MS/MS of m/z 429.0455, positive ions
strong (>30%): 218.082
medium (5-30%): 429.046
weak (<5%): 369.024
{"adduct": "[M+H]+", "formula": "C20H17BrN2O4", "smiles": "COC(=O)c1cc(OCC(=O)Nc2ccc(Br)cc2)c2cc(C)ccc2n1", "instrument": "Orbitrap ID-X", "collision_energy": "20% (normalized)"}
